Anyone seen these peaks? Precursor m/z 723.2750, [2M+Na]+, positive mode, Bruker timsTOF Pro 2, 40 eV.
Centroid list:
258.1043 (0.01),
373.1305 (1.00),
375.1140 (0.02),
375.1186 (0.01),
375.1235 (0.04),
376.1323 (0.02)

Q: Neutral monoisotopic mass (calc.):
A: 350.1413
Q: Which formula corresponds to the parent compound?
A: C16H22N4O3S
Q: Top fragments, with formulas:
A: 373.1305 C16H22N4NaO3S+
Q: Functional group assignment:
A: amide, methoxy, thioether, benzene ring
Q: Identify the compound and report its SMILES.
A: S(c1nncn1C)C(C)C(=O)NC(C)c1cc(OC)ccc1OC
Q: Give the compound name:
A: N-[1-(2,5-dimethoxyphenyl)ethyl]-2-[(4-methyl-4H-1,2,4-triazol-3-yl)sulfanyl]propanamide
